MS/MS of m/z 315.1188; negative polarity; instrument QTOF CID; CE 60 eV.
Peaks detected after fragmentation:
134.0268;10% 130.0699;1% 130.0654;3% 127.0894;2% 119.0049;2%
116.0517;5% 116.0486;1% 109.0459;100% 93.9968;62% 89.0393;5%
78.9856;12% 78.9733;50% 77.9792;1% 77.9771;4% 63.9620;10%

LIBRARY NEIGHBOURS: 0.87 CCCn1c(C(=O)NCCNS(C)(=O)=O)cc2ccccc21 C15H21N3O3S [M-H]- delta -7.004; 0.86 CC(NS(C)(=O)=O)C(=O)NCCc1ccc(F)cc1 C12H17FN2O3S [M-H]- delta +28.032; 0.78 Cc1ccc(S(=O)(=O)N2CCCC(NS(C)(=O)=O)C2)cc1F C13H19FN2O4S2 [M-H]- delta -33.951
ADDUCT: [M-H]-
FORMULA: C14H21FN2O3S
FRAGMENTS: 109.0459 C7H6F-, 93.9968 CH4NO2S-, 78.9733 HNO2S-
GROUPS: amide; sulfonamide; benzene ring; aryl fluoride
SMILES: CC(Cc1ccccc1F)NC(=O)C(C)(C)NS(C)(=O)=O
